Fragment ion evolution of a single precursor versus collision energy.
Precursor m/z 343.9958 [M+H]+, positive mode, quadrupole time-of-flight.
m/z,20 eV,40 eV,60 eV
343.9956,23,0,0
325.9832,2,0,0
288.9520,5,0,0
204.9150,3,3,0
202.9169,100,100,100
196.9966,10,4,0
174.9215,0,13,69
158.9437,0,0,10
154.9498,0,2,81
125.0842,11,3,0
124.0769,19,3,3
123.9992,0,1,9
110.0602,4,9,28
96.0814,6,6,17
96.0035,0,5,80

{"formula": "C13H14BrNO3S", "smiles": "S(=O)(=O)(c1ccc(Br)cc1)C(C)(C)C(=O)NCC#C"}
